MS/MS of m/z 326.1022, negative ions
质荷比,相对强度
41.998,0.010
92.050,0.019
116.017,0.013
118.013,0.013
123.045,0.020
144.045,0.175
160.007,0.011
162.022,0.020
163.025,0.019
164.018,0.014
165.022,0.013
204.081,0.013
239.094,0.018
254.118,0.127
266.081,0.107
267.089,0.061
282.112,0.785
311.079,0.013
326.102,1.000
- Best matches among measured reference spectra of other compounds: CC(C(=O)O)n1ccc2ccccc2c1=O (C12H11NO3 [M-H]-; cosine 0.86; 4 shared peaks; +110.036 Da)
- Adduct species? [M-H]-
- Formulas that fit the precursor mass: C19H18FNOS (+0.5 ppm), C12H26NO3PS2 (+0.9 ppm), C18H17NO5 (-3.7 ppm), C22H17NS (+4.0 ppm), C9H19FN5O5P (-4.0 ppm); 28 CHNOPSFCl formulas within 5 ppm
- Chemical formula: C18H17NO5
- What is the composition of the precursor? C18H16NO5-
- Assign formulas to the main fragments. 282.112 C17H16NO3-; 267.089 C16H13NO3-; 266.081 C16H12NO3-; 254.118 C16H16NO2-; 144.045 C9H6NO-
- Assign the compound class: Cinnamic acids and derivatives / Cinnamic acid amides
- Proper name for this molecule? tranilast
- Which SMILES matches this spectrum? COc1ccc(C=CC(=O)Nc2ccccc2C(=O)O)cc1OC
- Instrument: Orbitrap ID-X
- CE: NCE 20
